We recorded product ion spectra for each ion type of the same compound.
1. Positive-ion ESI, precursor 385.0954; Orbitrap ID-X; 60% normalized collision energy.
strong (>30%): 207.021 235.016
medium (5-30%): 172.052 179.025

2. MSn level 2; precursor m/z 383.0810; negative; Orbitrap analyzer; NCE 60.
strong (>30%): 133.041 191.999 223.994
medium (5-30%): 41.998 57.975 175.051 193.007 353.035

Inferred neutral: 384.0881 from 385.0954 as [M+H]+, 384.0883 from 383.0810 as [M-H]-
- What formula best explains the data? C20H17ClN2O4
- Peak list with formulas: from the [M+H]+ precursor, 235.016 C12H8ClO3+, 207.021 C11H8ClO2+, 179.025 C10H8ClO+
- Suggested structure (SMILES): COc1cc(Cl)cc2c1OC=CC(C(=O)Nc1ccc(NC(C)=O)cc1)=C2
